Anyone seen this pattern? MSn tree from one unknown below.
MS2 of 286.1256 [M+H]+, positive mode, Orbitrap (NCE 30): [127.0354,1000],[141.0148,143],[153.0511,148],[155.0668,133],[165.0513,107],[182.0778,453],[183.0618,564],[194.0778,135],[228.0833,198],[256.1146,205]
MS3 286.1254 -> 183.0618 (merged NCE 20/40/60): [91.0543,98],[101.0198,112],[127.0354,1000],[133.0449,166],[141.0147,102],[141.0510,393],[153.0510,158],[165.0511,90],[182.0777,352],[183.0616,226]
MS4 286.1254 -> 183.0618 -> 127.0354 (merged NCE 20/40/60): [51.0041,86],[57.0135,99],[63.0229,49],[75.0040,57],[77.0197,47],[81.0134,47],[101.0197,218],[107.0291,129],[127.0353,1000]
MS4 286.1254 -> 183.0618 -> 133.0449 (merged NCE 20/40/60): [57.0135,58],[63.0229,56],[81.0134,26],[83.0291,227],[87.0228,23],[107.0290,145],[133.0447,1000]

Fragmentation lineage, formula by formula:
C14H18F2NO3+ -(C4H9NO2)-> C10H9F2O+ -(C3H4O)-> C7H5F2+
C14H18F2NO3+ -(C4H9NO2)-> C10H9F2O+ -(CH3FO)-> C9H6F+
formula: C14H17F2NO3
smiles: Fc1cc(C2OCCC2NCC(=O)OCC)ccc1F
